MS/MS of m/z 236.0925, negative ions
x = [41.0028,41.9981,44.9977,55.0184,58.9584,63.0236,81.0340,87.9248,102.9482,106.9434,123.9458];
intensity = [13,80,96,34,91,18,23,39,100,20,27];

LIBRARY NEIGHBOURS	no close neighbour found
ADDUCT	[M-H]-
CANDIDATE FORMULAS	C10H17F2NOS (-0.5 ppm), C12H15NO4 (-1.4 ppm), C7H16ClN5O2 (+2.2 ppm), C6H16N5O3P (+3.0 ppm), C13H16FNS (+4.3 ppm)
FORMULA	C12H15NO4
DIAGNOSTIC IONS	41.9981 = cyanate
SMILES	Cc1ccoc1C(=O)NC1CCC(C(=O)O)C1
INSTRUMENT	Orbitrap ID-X
COLLISION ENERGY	NCE 60%
